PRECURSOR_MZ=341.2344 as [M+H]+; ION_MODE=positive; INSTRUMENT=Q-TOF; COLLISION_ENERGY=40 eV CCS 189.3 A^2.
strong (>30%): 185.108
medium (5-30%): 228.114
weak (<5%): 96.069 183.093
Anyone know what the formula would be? C20H28N4O
Resolved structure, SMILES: Cn1ccnc1CC(NC(=O)N1CC(C)(C)C1(C)C)c1ccccc1
Name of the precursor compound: 2,2,3,3-tetramethyl-N-[2-(1-methyl-1H-imidazol-2-yl)-1-phenylethyl]azetidine-1-carboxamide
